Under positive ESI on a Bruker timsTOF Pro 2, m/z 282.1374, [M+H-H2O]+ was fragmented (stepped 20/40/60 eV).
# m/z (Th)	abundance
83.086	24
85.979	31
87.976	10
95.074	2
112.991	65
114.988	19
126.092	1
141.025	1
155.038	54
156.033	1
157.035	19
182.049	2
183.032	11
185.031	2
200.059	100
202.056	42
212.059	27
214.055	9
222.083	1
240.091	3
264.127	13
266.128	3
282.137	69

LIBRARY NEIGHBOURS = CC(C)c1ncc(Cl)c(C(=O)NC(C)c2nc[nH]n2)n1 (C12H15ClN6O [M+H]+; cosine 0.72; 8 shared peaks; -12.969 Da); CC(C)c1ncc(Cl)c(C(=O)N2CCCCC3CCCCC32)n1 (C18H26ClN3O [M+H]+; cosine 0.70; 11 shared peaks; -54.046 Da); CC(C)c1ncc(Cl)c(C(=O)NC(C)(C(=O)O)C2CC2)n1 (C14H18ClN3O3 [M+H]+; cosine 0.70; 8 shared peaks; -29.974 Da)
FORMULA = C14H22ClN3O2
RDBE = 5
SMILES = Clc1cnc(C(C)C)nc1C(=O)NCC(O)CC(C)C
